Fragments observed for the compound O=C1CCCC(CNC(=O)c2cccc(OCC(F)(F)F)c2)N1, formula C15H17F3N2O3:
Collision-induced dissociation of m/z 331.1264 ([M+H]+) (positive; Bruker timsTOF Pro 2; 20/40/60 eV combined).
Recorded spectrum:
strong (>30%): 111.024 203.033 [C9H6F3O2+] 313.117 [C15H16F3N2O2+]
medium (5-30%): 83.029 92.026 [C6H4O+] 112.076 [C6H10NO+] 127.036 175.038 [C8H6F3O+] 331.127 [C15H18F3N2O3+]
weak (<5%): 70.065 [C4H8N+] 77.039 [C6H5+] 95.029 125.040
